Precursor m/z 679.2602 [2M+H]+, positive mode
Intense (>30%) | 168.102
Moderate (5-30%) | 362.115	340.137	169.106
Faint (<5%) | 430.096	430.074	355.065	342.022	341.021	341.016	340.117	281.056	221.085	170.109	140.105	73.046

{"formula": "C15H21N3O4S", "precursor_ion": "C30H43N6O8S2+", "fragments": "168.102 C9H14NO2+", "smiles": "CCC(=O)N1CCCCC1C(=O)Nc1nc(CC(=O)OC)cs1", "instrument": "Bruker timsTOF Pro 2", "collision_energy": "40 eV", "ccs": "240.6"}
